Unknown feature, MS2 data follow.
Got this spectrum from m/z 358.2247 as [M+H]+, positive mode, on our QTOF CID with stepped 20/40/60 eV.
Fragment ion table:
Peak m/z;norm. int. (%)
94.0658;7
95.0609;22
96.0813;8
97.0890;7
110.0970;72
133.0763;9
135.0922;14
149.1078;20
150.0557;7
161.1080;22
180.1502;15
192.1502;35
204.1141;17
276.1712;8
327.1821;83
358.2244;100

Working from [M+H]+: M = 358.2247 - 1.0073 = 357.2174 Da.
Elemental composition C19H27N5O2 (+2.7 ppm, RDBE 9), picked from 29 formulas within 10 ppm.
The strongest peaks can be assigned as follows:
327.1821 C18H23N4O2+, loss of methylamine (CH5N)
204.1141 C11H14N3O+, loss of C8H14N2O
192.1502 C11H18N3+, loss of C8H10N2O2
180.1502 C10H18N3+, loss of C9H10N2O2
161.1080 C10H13N2+, loss of C9H15N3O2
149.1078 C9H13N2+, loss of C10H15N3O2
135.0922 C8H11N2+, loss of C11H17N3O2
110.0970 C7H12N+, loss of C12H16N4O2
95.0609 C5H7N2+, loss of C14H21N3O2
It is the C19H27N5O2 compound drawn as CN1CCCC(CNC(=O)c2noc3c2CCCC3)C1c1ccnn1C.
Stereo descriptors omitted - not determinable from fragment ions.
